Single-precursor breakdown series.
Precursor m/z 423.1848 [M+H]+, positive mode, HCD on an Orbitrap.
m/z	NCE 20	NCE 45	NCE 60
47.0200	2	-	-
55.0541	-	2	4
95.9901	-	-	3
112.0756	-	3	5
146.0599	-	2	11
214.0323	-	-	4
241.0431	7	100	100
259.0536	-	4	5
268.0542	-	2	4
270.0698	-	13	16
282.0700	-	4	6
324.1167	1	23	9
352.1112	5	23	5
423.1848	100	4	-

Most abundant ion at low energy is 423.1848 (C23H27N4O2S+); at high energy it is 241.0431 (C13H9N2OS+).
formula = C23H26N4O2S
name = N-(CYCLOPROPYLMETHYL)-1-[3-(4-METHYLPHENYL)-4-OXO-3H,4H-THIENO[3,2-D]PYRIMIDIN-2-YL]PIPERIDINE-4-CARBOXAMIDE
smiles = Cc1ccc(-n2c(N3CCC(C(=O)NCC4CC4)CC3)nc3ccsc3c2=O)cc1
